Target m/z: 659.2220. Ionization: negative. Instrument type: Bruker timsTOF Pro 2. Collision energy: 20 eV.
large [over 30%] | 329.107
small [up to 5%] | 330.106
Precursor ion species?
[2M-H]-
Neutral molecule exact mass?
330.1135
Determine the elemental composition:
C18H19ClN2O2
Report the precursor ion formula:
C36H37Cl2N4O4-
Major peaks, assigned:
329.107 C18H18ClN2O2-
